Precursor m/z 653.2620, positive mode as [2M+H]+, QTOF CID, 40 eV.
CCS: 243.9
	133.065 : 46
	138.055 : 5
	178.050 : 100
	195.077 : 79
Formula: C18H18N2O4
Rdbe: 11
Smiles: NC(=O)c1cccc(OCC(=O)NC2CCc3c(O)cccc32)c1
Name: 3-{[(4-hydroxy-2,3-dihydro-1H-inden-1-yl)carbamoyl]methoxy}benzamide
